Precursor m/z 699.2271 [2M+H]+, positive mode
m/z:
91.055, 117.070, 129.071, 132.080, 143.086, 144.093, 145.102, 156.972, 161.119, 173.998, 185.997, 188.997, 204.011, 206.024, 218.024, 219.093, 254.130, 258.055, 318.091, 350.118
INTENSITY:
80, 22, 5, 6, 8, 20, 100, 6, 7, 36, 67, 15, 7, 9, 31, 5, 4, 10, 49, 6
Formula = C16H19N3O4S
Diagnostic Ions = 91.055 = benzyl/tropylium
Smiles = COC(=O)c1cc(S(=O)(=O)N2CCCC(c3ccccc3)C2)[nH]n1
Name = methyl 5-[(3-phenylpiperidin-1-yl)sulfonyl]-1H-pyrazole-3-carboxylate
Instrument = Bruker timsTOF Pro 2
Collision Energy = 60 eV
Ccs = 247.4
